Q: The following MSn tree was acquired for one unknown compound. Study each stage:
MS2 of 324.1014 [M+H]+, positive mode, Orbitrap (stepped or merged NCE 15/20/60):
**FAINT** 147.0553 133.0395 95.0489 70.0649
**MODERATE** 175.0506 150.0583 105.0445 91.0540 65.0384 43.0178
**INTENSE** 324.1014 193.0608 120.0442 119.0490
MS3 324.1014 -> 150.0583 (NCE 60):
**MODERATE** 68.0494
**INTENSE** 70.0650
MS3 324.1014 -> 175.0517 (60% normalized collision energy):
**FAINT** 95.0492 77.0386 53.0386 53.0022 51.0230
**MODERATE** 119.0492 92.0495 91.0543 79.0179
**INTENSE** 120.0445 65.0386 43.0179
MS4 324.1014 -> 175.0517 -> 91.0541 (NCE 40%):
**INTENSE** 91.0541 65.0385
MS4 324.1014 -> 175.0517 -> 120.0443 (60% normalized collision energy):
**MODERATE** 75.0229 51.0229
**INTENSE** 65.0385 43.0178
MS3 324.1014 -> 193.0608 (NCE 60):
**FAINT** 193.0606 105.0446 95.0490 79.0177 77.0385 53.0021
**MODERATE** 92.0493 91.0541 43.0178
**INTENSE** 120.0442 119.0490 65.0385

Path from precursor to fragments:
C14H18N3O4S+ -(C9H6N2O2)-> C5H12NO2S+
Write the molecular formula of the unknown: C14H17N3O4S. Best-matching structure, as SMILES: Cc1ccc(-c2cc(C(=O)N3CCC(S(C)(=O)=O)C3)n[nH]2)o1.
